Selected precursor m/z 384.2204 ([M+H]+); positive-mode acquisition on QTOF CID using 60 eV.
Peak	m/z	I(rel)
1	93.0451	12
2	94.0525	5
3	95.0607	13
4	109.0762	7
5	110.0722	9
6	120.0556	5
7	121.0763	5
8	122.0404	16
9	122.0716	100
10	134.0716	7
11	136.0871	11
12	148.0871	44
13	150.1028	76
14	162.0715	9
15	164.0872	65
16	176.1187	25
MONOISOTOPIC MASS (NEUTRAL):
383.2121
Can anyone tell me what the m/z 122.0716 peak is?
C6H8N3+
Provide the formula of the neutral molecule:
C21H26FN5O
From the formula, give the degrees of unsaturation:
11
Identify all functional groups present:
lactam, tertiary amine, benzene ring, aryl fluoride
Identify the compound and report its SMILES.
Cc1ccc(N2CCCN(C3CCCN(c4ccccc4F)C3=O)CC2)nn1
State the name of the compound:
1-(2-fluorophenyl)-3-[4-(6-methylpyridazin-3-yl)-1,4-diazepan-1-yl]piperidin-2-one
